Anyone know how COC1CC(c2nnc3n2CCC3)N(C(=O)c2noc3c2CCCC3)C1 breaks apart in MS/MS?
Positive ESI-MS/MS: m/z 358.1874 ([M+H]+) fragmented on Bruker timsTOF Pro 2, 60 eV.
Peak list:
Ion m/z | I(rel) | Ion
77.0388 | 15 | 
79.0540 | 9 | 
80.0136 | 6 | C4H2NO+
82.0292 | 5 | C4H4NO+
94.0656 | 6 | C6H8N+
95.0483 | 4 | 
108.0567 | 8 | C5H6N3+
110.0715 | 32 | C5H8N3+
122.0605 | 40 | C7H8NO+
124.0757 | 7 | C7H10NO+
136.0873 | 45 | C7H10N3+
150.0558 | 100 | C8H8NO2+
150.0919 | 9 | 
160.0882 | 17 | 
164.0835 | 9 | 
189.1027 | 10 | C11H13N2O+
CCS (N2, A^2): 188.1
